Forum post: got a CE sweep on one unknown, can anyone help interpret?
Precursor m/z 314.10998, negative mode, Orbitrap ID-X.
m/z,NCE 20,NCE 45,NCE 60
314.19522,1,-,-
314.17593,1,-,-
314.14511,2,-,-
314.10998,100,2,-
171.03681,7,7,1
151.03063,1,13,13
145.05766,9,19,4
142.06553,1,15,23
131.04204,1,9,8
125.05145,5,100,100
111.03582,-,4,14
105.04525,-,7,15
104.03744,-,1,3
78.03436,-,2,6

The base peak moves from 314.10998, C17H14F2N3O-, at the lowest energy to 125.05145, C6H6FN2-, at the highest.
adduct	[M-H]-
formula	C17H15F2N3O
smiles	Cc1cc(C(F)F)nn1CC(=O)Nc1cccc2ccccc12
